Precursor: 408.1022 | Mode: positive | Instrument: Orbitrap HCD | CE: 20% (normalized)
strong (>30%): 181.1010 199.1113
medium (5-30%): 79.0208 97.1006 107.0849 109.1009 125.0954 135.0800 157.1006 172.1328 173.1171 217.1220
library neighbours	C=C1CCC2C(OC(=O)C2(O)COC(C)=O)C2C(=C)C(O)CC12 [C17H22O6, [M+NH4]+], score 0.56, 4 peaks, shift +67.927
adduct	[M+H]+
formula	C20H22ClNO4S
precursor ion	C20H23ClNO4S+
fragments	199.1113 C14H15O+, 181.1010 C14H13+, 157.1006 C12H13+
groups	carboxylic acid, sulfonamide, benzene ring, aryl chloride
smiles	Cc1ccc2c(c1CCC(=O)O)CCC(NS(=O)(=O)c1ccc(Cl)cc1)C2
name	terutroban
